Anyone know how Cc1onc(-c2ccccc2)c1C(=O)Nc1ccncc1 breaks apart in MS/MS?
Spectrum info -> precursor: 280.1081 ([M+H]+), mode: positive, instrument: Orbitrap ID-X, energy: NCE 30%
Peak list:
95.060	26	C5H7N2+
96.044	23
121.040	12	C6H5N2O+
144.044	100	C9H6NO+
160.076	10	C10H10NO+
171.092	4
186.055	8	C11H8NO2+
280.108	10	C16H14N3O2+
